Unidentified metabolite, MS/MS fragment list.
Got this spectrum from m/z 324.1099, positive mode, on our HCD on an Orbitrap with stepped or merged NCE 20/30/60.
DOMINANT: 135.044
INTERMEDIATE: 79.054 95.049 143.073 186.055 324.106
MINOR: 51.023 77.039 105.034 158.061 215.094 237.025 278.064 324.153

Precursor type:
[M+H]+
What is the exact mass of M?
323.1018
Write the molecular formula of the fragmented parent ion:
C16H14N5O3+
Which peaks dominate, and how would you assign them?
135.044 C8H7O2+, 105.034 C7H5O+, 95.049 C6H7O+, 79.054 C6H7+
Peak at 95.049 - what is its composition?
C6H7O+
Seeing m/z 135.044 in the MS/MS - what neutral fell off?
C8H7N5O
Anything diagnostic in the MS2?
135.044 = methylenedioxybenzyl or methoxybenzoyl; 77.039 = phenyl
What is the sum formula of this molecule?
C16H13N5O3
double_bond_equivalents:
13
Which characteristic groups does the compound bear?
amide, benzene ring, pyrazole
Tentative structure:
O=C(NCc1ccc2c(c1)OCO2)c1ccc(-n2cccn2)nn1
